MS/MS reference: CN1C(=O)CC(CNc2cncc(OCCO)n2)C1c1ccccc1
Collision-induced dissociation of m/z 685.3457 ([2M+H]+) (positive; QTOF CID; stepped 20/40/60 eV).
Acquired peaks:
91.055,4%; 168.076,10%; 168.081,5%; 176.102,2%; 176.108,5%; 271.134,2%; 299.152,3%; 325.165,3%; 343.176,100%
